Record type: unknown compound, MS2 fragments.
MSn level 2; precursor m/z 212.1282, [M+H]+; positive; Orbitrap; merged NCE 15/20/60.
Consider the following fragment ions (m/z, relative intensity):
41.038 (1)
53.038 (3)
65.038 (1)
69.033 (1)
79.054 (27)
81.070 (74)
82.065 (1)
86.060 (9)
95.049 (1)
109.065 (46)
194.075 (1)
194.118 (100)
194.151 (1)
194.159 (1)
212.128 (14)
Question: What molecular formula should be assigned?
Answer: C11H17NO3
Question: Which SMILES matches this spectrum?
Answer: O=C(O)C1CCCCC1N1CCCC1=O
